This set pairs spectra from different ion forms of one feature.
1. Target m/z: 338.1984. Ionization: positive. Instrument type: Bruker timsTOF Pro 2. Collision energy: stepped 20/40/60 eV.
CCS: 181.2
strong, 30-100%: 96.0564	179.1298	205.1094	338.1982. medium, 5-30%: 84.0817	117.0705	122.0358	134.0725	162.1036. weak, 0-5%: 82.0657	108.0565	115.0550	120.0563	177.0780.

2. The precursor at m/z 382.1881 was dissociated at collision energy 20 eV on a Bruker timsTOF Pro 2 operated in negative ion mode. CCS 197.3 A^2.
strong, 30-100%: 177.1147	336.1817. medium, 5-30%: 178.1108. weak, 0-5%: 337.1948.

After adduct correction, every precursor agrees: 337.1911 from 338.1984 as [M+H]+, 337.1899 from 382.1881 as [M+HCOO]-.
1. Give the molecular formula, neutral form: C19H23N5O
2. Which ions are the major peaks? from the [M+H]+ precursor, 205.1094 C10H13N4O+, 179.1298 C9H15N4+, 134.0725 C7H8N3+, 96.0564 C4H6N3+, 84.0817 C5H10N+
3. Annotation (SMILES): O=C(NC1Cc2ccccc2C1)N1CCC(Nc2cccnn2)CC1
4. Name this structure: N-(2,3-dihydro-1H-inden-2-yl)-4-[(pyridazin-3-yl)amino]piperidine-1-carboxamide
